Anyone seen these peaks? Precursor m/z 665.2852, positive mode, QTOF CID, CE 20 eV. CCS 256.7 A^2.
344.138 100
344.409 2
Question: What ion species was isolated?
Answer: [2M+Na]+
Question: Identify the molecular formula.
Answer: C19H19N3O2
